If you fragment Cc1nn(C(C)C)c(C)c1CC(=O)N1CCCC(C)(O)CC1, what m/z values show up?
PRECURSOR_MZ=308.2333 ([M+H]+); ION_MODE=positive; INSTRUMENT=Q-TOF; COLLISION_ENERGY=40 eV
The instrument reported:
    Peak m/z  abundance %
      83.086            6
      95.086            6
     109.076          100
     112.113           40
     137.071           37
     151.123           17
     179.119            4
     248.177           19
     308.234            4
Collision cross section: 178.4
